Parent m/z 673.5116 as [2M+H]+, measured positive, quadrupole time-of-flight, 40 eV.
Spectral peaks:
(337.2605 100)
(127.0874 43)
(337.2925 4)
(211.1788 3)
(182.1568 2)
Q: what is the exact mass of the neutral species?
336.2525
Elemental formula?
C18H32N4O2
Main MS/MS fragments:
337.2605 C18H33N4O2+, 211.1788 C12H23N2O+, 127.0874 C6H11N2O+
Number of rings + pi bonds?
5
Which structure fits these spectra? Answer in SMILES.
CC1(C)CN(C(=O)NCc2cnn(CCOC)c2)CCC(C)(C)C1
